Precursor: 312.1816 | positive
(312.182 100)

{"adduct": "[M+H]+", "formula": "C17H21N5O", "rdbe": "10", "instrument": "Orbitrap ID-X", "collision_energy": "20% (normalized)"}
